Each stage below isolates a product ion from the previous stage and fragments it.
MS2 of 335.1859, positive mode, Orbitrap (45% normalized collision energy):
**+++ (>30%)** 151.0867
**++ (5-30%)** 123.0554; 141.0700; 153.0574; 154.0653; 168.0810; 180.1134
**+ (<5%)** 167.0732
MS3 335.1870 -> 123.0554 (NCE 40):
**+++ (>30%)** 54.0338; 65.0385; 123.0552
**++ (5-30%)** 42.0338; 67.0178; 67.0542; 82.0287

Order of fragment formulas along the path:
C20H23N4O+ -(C14H16N2)-> C6H7N2O+
Adduct	[M+H]+
Formula	C20H22N4O
Name	4-[1-(1-ethyl-3,5-dimethyl-1H-pyrazole-4-carbonyl)-1,2,3,6-tetrahydropyridin-4-yl]benzonitrile
Smiles	CCn1nc(C)c(C(=O)N2CC=C(c3ccc(C#N)cc3)CC2)c1C
